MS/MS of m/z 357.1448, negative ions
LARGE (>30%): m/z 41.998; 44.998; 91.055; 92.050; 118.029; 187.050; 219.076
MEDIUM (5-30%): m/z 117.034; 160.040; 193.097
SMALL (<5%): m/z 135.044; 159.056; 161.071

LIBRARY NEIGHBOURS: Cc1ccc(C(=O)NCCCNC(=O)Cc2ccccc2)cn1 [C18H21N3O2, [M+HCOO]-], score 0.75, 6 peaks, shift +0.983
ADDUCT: [M+HCOO]-
NEUTRAL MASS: 312.1474
FORMULA: C18H20N2O3
FRAGMENTS: 219.076 C11H11N2O3-; 193.097 C10H13N2O2-; 187.050 C10H7N2O2-; 118.029 C7H4NO-; 117.034 C8H5O-; 92.050 C6H6N-; 91.055 C7H7-; 41.998 CNO-
GROUPS: amide; methoxy; benzene ring
SMILES: COCCNC(=O)c1cccc(NC(=O)Cc2ccccc2)c1
INSTRUMENT: Orbitrap ID-X
COLLISION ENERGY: NCE 60
